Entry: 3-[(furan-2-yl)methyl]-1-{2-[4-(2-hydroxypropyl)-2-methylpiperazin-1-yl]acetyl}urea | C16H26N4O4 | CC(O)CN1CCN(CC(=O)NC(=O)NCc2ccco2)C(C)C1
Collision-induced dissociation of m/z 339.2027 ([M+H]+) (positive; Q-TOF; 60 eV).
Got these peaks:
70.066	7	C4H8N+
81.034	6	C5H5O+
82.066	7	C5H8N+
84.081	22	C5H10N+
96.081	8	C6H10N+
97.077	13	C5H9N2+
98.097	14	C6H12N+
111.092	100	C6H11N2+
112.099	35	C6H12N2+
114.092	31	C6H12NO+
125.108	8	C7H13N2+
128.108	7	C7H14NO+
139.123	21	C8H15N2+
156.126	36	C8H16N2O+
171.150	11	C9H19N2O+
180.077	7	C8H10N3O2+
CCS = 186.2
